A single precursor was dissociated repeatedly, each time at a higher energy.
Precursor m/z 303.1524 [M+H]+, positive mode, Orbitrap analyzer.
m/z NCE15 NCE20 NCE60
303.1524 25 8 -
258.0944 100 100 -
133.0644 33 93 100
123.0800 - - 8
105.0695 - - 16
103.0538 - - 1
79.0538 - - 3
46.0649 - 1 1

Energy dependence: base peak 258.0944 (C15H16NOS+) at low CE -> 133.0644 (C9H9O+) at high CE.
Which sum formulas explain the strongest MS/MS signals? 258.0944 C15H16NOS+, 133.0644 C9H9O+, 105.0695 C8H9+. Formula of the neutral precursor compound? C17H22N2OS. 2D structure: Cc1ccc(C(=O)NCC(c2ccsc2)N(C)C)cc1C.
